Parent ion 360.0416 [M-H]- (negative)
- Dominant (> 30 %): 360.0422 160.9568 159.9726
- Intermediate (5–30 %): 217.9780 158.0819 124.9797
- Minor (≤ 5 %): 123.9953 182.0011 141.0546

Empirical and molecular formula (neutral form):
C15H17Cl2NO5
Note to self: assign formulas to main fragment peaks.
217.9780 C8H6Cl2NO2-, 160.9568 C6H3Cl2O-, 158.0819 C7H12NO3-
Predicted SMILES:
O=C(O)CC1(NC(=O)COc2ccc(Cl)cc2Cl)CCOCC1
Compound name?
2-{4-[2-(2,4-dichlorophenoxy)acetamido]oxan-4-yl}acetic acid
Instrument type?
Bruker timsTOF Pro 2
Energy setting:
stepped 20/40/60 eV
Collision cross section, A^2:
182.0
